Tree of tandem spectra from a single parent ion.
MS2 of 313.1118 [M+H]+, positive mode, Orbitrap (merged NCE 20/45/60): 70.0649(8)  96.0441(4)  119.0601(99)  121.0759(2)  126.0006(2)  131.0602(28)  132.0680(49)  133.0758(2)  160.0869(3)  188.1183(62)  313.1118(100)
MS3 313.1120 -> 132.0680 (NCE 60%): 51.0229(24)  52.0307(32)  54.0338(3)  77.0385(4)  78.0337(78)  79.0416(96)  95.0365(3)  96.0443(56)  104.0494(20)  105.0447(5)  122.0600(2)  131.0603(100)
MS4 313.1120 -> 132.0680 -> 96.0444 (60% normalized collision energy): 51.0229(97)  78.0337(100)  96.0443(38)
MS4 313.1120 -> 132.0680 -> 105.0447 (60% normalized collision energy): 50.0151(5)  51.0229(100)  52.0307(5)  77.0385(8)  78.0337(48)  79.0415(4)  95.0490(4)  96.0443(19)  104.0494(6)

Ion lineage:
C16H17N4OS+ -(C8H9N2OS)-> C8H8N2+ -(C2H3)-> C6H5N2+
Elemental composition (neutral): C16H16N4OS
Any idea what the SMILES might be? O=C(Nc1cccs1)N(Cc1cnc2ccccn12)C1CC1
